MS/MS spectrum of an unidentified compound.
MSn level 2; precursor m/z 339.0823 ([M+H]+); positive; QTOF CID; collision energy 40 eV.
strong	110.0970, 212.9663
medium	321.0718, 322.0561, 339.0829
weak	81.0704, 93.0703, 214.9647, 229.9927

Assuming [M+H]+, subtracting the adduct gives 339.0823 - 1.0073 = 338.0750 Da for the neutral.
Allowing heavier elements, C14H19BrN4O fits at +2.4 ppm (RDBE 7).
Sub-formulas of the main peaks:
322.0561 C14H17BrN3O+, loss of ammonia (H3N)
321.0718 C14H18BrN4+, loss of water (H2O)
229.9927 C7H9BrN3O+, loss of C7H11N
212.9663 C7H6BrN2O+, loss of C7H14N2
110.0970 C7H12N+, loss of C7H8BrN3O
93.0703 C7H9+, loss of C7H11BrN4O
81.0704 C6H9+, loss of C8H11BrN4O
Observed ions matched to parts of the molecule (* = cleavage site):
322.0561 *CC1CCCC1(C*)NC(=O)c1nn2c(c1Br)CCC2
229.9927 *NC(=O)c1nn2c(c1Br)CCC2
212.9663 *C(=O)c1nn2c(c1Br)CCC2
110.0970 *C12CCCC1CNC2
The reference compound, O=C(NC12CCCC1CNC2)c1nn2c(c1Br)CCC2, has the formula C14H19BrN4O.
